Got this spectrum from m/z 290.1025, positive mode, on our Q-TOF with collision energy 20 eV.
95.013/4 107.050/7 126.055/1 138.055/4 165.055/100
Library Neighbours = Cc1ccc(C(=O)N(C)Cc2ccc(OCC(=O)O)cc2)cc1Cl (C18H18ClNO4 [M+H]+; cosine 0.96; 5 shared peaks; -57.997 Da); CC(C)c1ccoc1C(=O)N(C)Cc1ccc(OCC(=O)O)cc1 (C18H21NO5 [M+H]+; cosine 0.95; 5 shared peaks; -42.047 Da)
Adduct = [M+H]+
Neutral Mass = 289.0950
Candidate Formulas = C11H11F4N5 (+0.6 ppm), C15H15NO5 (+0.7 ppm), C10H15F4NO4 (+5.2 ppm), C6H14F3N7OS (+6.8 ppm), C13H12FN5O2 (-7.9 ppm); 35 CHNOPSFCl formulas within 10 ppm
Formula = C15H15NO5
Fragments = 165.055 C9H9O3+, 138.055 C7H8NO2+, 107.050 C7H7O+, 95.013 C5H3O2+
Name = 2-(4-{[1-(furan-2-yl)-N-methylformamido]methyl}phenoxy)acetic acid
Smiles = CN(Cc1ccc(OCC(=O)O)cc1)C(=O)c1ccco1
